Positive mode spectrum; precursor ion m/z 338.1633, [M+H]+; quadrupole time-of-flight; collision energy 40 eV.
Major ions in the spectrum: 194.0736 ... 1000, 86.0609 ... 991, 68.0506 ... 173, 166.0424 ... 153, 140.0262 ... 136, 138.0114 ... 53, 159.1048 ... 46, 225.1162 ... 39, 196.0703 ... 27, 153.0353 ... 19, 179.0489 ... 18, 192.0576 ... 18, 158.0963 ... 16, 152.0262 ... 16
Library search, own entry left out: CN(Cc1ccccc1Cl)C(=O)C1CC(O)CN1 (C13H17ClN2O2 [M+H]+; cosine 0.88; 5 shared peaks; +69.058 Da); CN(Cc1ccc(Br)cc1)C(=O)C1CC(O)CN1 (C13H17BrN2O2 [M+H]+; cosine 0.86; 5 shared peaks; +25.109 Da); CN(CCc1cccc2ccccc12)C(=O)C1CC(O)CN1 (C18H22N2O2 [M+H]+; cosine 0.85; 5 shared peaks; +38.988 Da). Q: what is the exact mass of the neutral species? 337.1557. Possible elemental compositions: C17H24ClN3O2 (+0.9 ppm), C15H23N5O2S (-3.6 ppm), C11H24F4N3O2P (+5.3 ppm), C12H24FN5O3S (-7.0 ppm), C12H21F6N3O (-8.5 ppm); 37 CHNOPSFCl formulas within 10 ppm. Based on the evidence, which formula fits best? C17H24ClN3O2. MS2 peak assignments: 194.0736 C11H13ClN+; 166.0424 C9H9ClN+; 140.0262 C7H7ClN+; 86.0609 C4H8NO+; 68.0506 C4H6N+. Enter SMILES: CN(C(=O)C1CC(O)CN1)C1CCN(c2ccc(Cl)cc2)CC1.
